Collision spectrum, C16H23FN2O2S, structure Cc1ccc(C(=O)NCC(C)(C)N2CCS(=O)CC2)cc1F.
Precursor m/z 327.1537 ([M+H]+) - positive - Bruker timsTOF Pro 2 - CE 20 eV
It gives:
DOMINANT [>30%]:
208.1136 [C12H15FNO+],327.1544 [C16H24FN2O2S+]
INTERMEDIATE [5-30%]:
120.0483 [C4H10NOS+],137.0403 [C8H6FO+]
CCS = 179.8
